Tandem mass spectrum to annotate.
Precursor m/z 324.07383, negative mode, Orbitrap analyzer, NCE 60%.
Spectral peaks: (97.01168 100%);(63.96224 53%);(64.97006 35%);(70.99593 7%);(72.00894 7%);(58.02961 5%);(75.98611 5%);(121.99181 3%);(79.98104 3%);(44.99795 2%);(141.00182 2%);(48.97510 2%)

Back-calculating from [M-H]-, 324.07383 + 1.0073 yields a neutral mass of 325.0811 Da.
35 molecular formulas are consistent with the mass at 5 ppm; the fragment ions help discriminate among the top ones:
C15H19NO3S2 +1.4 ppm, 100%
C12H20FNO4S2 -2.1 ppm, 100%
C9H20N5O2PS2 +4.6 ppm, 100%
Coverage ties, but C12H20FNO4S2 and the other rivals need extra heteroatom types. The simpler C15H19NO3S2 is right (+1.4 ppm; RDBE 7).
Explaining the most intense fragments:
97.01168 C5H5S-, loss of C10H13NO3S
75.98611 CH2NOS-, loss of C14H16O2S
64.97006 HO2S-, loss of C15H17NOS
63.96224 O2S-, loss of C15H18NOS
58.02961 C2H4NO-, loss of C13H14O2S2
Annotation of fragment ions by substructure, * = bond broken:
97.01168 *c1sccc1C
58.02961 *NCC(*)O
It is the C15H19NO3S2 compound drawn as Cc1ccsc1C(O)CNS(=O)(=O)CCc1ccccc1.
